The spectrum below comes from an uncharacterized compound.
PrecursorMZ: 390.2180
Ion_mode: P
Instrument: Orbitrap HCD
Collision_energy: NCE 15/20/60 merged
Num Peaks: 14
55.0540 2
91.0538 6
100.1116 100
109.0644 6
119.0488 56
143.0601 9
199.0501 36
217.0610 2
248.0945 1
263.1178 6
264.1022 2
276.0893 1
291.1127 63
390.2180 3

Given [M+H]+, one obtains M = 390.2180 - 1.0073 = 389.2107 Da.
How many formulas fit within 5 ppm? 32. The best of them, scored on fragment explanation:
C16H29ClFN7O +0.3 ppm, 95%
C15H29FN7O2P +0.7 ppm, 83%
C24H27N3O2 +1.0 ppm, 99%
C14H25F2N9O2 +2.0 ppm, 83%
C16H31N5O4S +2.7 ppm, 84%
Selected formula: C24H27N3O2 (error +1.0 ppm, RDBE 13).
Explained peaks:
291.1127 C18H15N2O2+, loss of C6H13N
199.0501 C11H7N2O2+, loss of C13H21N
143.0601 C9H7N2+, loss of C15H21NO2
119.0488 C8H7O+, loss of C16H21N3O
100.1116 C6H14N+, loss of C18H14N2O2
Hence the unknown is Cc1cccc(C(=O)Nc2c(C(=O)N3CCC(C)CC3)[nH]c3ccc(C)cc23)c1, corresponding to C24H27N3O2.
